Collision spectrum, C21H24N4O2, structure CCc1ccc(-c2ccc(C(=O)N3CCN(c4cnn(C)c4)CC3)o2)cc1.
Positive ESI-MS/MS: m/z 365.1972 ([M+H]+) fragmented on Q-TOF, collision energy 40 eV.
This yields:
mz | height | annotation
128.0626 | 0.051 | C10H8+
143.0863 | 0.916 | C11H11+
199.0759 | 1.000 | C13H11O2+
